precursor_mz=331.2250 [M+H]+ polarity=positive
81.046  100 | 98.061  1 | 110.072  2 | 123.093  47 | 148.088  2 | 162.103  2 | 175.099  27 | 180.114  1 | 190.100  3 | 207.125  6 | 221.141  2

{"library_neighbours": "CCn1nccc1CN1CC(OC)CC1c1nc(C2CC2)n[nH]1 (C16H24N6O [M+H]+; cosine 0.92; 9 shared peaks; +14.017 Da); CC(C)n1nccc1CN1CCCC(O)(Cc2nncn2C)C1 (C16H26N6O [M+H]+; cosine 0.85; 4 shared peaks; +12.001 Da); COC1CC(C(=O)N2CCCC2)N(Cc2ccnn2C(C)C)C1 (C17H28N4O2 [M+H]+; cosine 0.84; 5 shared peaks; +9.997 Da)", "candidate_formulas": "C17H26N6O (+2.8 ppm), C19H32F2S (-4.7 ppm), C22H28F2 (+5.5 ppm), C14H30N6OS (-7.4 ppm); 17 CHNOPSFCl formulas within 10 ppm", "formula": "C17H26N6O", "precursor_ion": "C17H27N6O+", "fragments": "207.125 C10H15N4O+, 175.099 C9H11N4+, 123.093 C7H11N2+, 81.046 C4H5N2+", "groups": "methoxy, tertiary amine, pyrrolidine, pyrazole", "smiles": "COC1CC(c2nc(C3CC3)n[nH]2)N(Cc2ccnn2C(C)C)C1", "instrument": "Bruker timsTOF Pro 2", "collision_energy": "40 eV", "ccs": "179.9"}
